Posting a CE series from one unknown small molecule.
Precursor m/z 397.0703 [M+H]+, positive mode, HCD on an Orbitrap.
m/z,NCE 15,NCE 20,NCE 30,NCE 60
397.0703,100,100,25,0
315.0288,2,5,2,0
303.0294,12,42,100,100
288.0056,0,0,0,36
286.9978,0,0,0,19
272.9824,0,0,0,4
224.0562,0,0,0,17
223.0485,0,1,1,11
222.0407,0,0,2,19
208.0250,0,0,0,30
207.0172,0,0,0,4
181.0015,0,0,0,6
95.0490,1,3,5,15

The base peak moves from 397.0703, C17H21N2O3S3+, at the lowest energy to 303.0294, C11H15N2O2S3+, at the highest.
Which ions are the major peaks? 303.0294 C11H15N2O2S3+; 288.0056 C10H12N2O2S3+; 286.9978 C10H11N2O2S3+; 224.0562 C11H14NS2+; 223.0485 C11H13NS2+; 222.0407 C11H12NS2+; 208.0250 C10H10NS2+; 95.0490 C6H7O+
So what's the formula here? C17H20N2O3S3
Best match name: 4-(4-tert-butyl-1,3-thiazol-2-yl)-N-[(5-methylfuran-2-yl)methyl]thiophene-2-sulfonamide
Putative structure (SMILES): Cc1ccc(CNS(=O)(=O)c2cc(-c3nc(C(C)(C)C)cs3)cs2)o1
